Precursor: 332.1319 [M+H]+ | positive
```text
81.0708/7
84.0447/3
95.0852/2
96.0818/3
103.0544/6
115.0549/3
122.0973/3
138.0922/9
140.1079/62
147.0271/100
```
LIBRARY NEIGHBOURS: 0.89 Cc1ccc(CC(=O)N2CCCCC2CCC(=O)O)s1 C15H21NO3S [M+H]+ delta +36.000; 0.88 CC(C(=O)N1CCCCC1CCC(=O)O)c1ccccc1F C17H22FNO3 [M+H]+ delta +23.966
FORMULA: C18H21NO3S
NAME: 3-{1-[2-(1-benzothiophen-3-yl)acetyl]piperidin-2-yl}propanoic acid
SMILES: O=C(O)CCC1CCCCN1C(=O)Cc1csc2ccccc12
INSTRUMENT: Bruker timsTOF Pro 2
COLLISION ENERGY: 60 eV
CCS: 175.0
